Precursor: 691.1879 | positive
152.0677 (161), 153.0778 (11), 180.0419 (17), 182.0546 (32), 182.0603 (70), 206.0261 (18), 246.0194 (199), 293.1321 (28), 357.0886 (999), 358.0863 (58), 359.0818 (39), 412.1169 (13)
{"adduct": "[2M+Na]+", "formula": "C16H18N2O4S", "fragments": "152.0677 C6H11NNaO2+", "smiles": "O=C(O)C1CCCCN1S(=O)(=O)Cc1cccc2cccnc12", "name": "1-[(quinolin-8-yl)methanesulfonyl]piperidine-2-carboxylic acid", "instrument": "Bruker timsTOF Pro 2", "collision_energy": "40 eV", "ccs": "251.6"}
